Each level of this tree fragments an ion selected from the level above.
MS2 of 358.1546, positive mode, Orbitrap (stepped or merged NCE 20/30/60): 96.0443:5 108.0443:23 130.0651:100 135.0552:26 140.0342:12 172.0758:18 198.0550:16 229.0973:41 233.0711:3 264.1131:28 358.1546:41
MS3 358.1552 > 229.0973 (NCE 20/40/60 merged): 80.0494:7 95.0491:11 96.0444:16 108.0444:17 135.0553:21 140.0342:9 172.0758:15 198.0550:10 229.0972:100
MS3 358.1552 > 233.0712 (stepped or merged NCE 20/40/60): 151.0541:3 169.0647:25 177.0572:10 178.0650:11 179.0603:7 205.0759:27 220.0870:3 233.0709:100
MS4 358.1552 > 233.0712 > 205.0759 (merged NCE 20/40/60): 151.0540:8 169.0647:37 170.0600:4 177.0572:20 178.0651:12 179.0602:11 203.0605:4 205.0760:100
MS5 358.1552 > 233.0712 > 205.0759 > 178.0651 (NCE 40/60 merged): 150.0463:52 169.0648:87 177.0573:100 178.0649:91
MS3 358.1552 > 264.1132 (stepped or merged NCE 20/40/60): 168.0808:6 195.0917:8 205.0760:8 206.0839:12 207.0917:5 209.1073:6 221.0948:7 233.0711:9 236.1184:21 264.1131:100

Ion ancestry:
C22H20N3O2+ -(C9H7N)-> C13H13N2O2+
C22H20N3O2+ -(C7H11NO)-> C15H9N2O+ -(CO)-> C14H9N2+ -(CHN)-> C13H8N+
C22H20N3O2+ -(C6H6O)-> C16H14N3O+
1. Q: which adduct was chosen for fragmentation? [M+H]+
2. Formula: C22H19N3O2
3. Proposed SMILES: O(c1ccccc1)c1ccncc1C(=O)N(C)Cc1cc2ccccc2[nH]1
